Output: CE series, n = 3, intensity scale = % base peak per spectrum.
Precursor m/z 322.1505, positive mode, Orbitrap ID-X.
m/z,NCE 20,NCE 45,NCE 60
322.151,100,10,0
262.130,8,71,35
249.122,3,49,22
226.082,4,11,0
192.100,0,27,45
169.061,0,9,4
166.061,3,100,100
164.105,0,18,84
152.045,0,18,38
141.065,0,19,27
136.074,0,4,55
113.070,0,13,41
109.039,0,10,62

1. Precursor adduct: [M+H]+
2. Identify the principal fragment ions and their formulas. 262.130 C12H16N5O2+, 136.074 C6H8N4+
3. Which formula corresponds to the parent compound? C14H19N5O4
4. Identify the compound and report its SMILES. COC(=O)Cn1c(N2CCCC2)nc2c1c(=O)n(C)c(=O)n2C
